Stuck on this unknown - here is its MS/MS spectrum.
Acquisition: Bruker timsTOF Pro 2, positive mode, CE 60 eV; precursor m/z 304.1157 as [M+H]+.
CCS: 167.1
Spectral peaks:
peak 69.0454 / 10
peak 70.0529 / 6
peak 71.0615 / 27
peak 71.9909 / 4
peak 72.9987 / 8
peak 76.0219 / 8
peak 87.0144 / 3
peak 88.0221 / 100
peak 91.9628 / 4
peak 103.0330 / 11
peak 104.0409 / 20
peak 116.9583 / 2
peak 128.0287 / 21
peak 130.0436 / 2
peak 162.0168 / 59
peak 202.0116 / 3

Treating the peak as [M+H]+ leaves a neutral of 304.1157 - 1.0073 = 303.1084 Da.
Of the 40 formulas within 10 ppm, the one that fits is C12H21N3O2S2 (+3.0 ppm, RDBE 4).
With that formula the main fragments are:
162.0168 C4H8N3S2+, loss of C8H14O2
128.0287 C4H6N3S+, loss of C8H16O2S
Annotation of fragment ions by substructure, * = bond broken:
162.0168 *Sc1nnc(N(C)C)s1
128.0287 *c1nnc(N(C)C)s1
Verdict: ethyl 2-{[5-(dimethylamino)-1,3,4-thiadiazol-2-yl]sulfanyl}-3,3-dimethylbutanoate, formula C12H21N3O2S2, SMILES CCOC(=O)C(Sc1nnc(N(C)C)s1)C(C)(C)C.
